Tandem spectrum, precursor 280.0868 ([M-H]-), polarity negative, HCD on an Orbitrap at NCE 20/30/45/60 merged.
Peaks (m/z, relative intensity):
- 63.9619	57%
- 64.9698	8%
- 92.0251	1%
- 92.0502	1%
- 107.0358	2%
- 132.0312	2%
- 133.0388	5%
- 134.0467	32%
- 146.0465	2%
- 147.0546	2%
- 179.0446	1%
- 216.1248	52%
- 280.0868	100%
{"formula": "C11H15N5O2S", "smiles": "O=S1(=O)CCC(CNc2ncnc3[nH]ncc23)CC1"}
